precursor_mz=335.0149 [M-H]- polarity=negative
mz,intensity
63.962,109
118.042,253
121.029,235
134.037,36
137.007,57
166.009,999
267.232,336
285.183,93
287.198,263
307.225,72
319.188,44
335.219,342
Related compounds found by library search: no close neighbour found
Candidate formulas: C16H13ClO4S (-0.4 ppm), C10H12ClF3O7 (-0.6 ppm), C10H5F5N6S (+1.5 ppm), C9H19Cl2N2O3PS (-2.8 ppm), C10H8N8O2S2 (+3.0 ppm); 56 CHNOPSFCl formulas within 5 ppm
Elemental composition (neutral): C16H13ClO4S
Instrument: Orbitrap ID-X
Energy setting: NCE 45
